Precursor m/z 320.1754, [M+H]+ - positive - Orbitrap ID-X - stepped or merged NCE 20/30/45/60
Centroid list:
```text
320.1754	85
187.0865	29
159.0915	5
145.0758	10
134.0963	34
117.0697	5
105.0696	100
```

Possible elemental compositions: C12H25N5O3S (+1.0 ppm), C20H21N3O (-1.1 ppm), C12H23ClFN7 (-2.0 ppm), C9H23F2N5O5 (+4.4 ppm), C17H22FN3O2 (-4.6 ppm); 11 CHNOPSFCl formulas within 5 ppm. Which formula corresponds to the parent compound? C20H21N3O. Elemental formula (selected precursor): C20H22N3O+. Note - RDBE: 12. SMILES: Cn1c(C2CC(=O)N(CCc3ccccc3)C2)nc2ccccc21.
